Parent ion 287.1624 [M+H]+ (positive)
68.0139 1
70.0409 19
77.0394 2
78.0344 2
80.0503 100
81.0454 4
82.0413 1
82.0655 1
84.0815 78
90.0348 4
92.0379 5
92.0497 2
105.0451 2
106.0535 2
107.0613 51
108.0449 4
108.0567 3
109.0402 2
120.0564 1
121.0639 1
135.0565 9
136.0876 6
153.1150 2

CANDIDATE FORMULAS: C13H22F4O2 (-1.6 ppm), C16H21F3O (+2.4 ppm), C14H18N6O (+3.2 ppm), C19H20F2 (+6.3 ppm), C9H24FN4O3P (-6.6 ppm); 19 CHNOPSFCl formulas within 10 ppm
FORMULA: C14H18N6O
PRECURSOR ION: C14H19N6O+
SMILES: O=C(c1c[nH]nc1C1CC1)N1CCCCC1c1nnc[nH]1
NAME: 1-(3-cyclopropyl-1H-pyrazole-4-carbonyl)-2-(4H-1,2,4-triazol-3-yl)piperidine
INSTRUMENT: Bruker timsTOF Pro 2
COLLISION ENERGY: 60 eV
CCS: 165.5
